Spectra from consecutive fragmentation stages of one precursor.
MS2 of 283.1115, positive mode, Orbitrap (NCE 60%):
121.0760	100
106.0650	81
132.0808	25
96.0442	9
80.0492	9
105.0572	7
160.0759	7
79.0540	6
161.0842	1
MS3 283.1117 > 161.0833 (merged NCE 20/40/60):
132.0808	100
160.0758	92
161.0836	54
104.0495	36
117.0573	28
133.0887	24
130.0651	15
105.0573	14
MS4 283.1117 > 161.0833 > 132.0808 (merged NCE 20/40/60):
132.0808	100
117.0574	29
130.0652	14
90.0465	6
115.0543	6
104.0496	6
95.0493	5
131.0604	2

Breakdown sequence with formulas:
C13H19N2O3S+ -(C3H8NO2S)-> C10H11NO+ -(CHO)-> C9H10N+
adduct	[M+H]+
formula	C13H18N2O3S
smiles	CC(NC(=O)C1(S(C)(=O)=O)CCC1)c1cccnc1
